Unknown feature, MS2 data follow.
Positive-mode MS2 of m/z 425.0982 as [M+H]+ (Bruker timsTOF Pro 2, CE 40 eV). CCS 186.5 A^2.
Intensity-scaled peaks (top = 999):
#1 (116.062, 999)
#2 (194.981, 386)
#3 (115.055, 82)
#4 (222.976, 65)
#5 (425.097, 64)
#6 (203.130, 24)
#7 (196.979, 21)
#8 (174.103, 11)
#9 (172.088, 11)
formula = C21H21BrN4O
groups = amide, benzene ring, pyridine, piperidine, aryl bromide
smiles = O=C(N1CCCC(c2nnc3ccccn23)C1)C1(c2ccccc2Br)CC1
